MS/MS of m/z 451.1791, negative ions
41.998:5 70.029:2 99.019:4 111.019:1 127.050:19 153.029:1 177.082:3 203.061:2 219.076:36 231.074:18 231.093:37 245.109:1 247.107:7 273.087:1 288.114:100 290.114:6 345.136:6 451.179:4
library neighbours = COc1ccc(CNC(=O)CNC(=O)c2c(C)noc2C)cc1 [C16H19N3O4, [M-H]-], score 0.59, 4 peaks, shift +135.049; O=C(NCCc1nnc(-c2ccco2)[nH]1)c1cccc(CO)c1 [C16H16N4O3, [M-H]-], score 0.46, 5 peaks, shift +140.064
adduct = [M-H]-
neutral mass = 452.1860
candidate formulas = C13H30F2N6O7S (-0.2 ppm), C24H25FN4O4 (+0.9 ppm), C19H29ClN8OS (-2.2 ppm), C13H33N4O11P (-4.4 ppm), C14H33ClN4O10 (-4.7 ppm); 109 CHNOPSFCl formulas within 5 ppm
formula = C24H25FN4O4
precursor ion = C24H24FN4O4-
diagnostic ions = 41.998 = cyanate
rdbe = 14
groups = amide, imide, methoxy, urea, benzene ring, indole, aryl fluoride
smiles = COc1ccccc1CN1C(=O)NC(CCC(=O)NCCc2c[nH]c3ccc(F)cc23)C1=O
instrument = Orbitrap ID-X
collision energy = NCE 30
